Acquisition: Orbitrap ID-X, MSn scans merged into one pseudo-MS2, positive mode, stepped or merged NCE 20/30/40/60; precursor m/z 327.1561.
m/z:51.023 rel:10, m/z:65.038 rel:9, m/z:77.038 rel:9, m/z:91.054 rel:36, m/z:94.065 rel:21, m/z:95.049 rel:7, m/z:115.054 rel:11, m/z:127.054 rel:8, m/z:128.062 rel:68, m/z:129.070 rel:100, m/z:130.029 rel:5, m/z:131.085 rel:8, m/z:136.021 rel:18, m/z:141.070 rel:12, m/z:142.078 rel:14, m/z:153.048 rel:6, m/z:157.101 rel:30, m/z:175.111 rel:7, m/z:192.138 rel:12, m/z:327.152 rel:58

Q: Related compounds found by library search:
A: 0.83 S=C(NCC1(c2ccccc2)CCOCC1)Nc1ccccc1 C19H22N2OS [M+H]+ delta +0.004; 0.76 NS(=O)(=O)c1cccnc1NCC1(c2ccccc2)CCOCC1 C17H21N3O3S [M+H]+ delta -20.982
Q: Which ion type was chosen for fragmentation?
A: [M+H]+
Q: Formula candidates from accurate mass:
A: C12H23FN2O7 (-0.3 ppm), C16H18N6O2 (-0.9 ppm), C13H22ClF3N4 (+1.0 ppm), C14H27ClO6 (-2.4 ppm), C11H18F4N6O (+3.1 ppm); 22 CHNOPSFCl formulas within 5 ppm
Q: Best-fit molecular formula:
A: C16H18N6O2
Q: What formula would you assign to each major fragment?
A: 130.029 C8H4NO+; 65.038 C5H5+; 51.023 C4H3+
Q: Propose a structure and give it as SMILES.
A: COc1cnc(OC2CCN(c3ccc4nccn4n3)CC2)nc1
